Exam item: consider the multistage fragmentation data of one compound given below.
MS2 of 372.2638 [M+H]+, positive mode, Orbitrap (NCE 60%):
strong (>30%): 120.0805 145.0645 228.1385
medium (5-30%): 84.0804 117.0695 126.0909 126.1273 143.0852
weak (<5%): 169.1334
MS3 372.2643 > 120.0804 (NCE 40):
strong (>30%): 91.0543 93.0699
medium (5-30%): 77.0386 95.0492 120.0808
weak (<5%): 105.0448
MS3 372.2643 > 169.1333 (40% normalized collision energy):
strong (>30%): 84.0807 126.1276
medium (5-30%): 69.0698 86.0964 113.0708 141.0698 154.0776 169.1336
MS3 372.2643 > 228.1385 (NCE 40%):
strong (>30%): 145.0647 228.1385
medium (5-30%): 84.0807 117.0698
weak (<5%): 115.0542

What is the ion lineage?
C22H34N3O2+ -(C14H24N2O2)-> C8H10N+
C22H34N3O2+ -(C13H17NO)-> C9H17N2O+
C22H34N3O2+ -(C7H16N2O)-> C15H18NO+
1. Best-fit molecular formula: C22H33N3O2
2. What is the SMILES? C1CCCCN1CC1CCCN1C(=O)CC(NC(C)=O)c1ccc(C)cc1
